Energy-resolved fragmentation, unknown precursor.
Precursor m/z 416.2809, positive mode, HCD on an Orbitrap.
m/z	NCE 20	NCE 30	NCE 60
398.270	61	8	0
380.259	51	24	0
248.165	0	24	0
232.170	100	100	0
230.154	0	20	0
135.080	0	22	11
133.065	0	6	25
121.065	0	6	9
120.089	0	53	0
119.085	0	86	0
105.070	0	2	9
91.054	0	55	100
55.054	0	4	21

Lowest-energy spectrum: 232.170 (C15H22NO+) on top. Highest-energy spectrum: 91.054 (C7H7+) on top.
Adduct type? [M+H]+
Write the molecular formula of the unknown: C25H37NO4
Class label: Benzenoids > Benzene and substituted derivatives > Benzyl alcohols
Elucidated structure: OCc1cc(C(O)CNCCCCCCOCCCCc2ccccc2)ccc1O
Title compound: salmeterol
